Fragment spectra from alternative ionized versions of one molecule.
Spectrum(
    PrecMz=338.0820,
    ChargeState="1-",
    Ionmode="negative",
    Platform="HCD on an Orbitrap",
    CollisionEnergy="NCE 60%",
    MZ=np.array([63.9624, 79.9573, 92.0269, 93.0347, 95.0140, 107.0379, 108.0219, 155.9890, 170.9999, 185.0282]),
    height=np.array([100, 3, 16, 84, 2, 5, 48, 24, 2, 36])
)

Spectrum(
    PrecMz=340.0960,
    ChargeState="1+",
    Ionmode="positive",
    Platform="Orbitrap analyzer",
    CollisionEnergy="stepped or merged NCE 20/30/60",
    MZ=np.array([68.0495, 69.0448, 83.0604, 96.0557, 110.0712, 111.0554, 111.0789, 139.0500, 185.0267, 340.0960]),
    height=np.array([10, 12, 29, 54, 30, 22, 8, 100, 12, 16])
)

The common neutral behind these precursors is 339.0893 from 338.0820 as [M-H]-; 339.0887 from 340.0960 as [M+H]+.
Formula	C14H17N3O5S
Fragments	from the [M-H]- precursor, 185.0282 C8H9O3S-; 155.9890 C6H4O3S-; 93.0347 C6H5O-; 92.0269 C6H4O-; 63.9624 O2S-
Smiles	CCOc1ccc(S(=O)(=O)NC(C(=O)O)c2cnn(C)c2)cc1
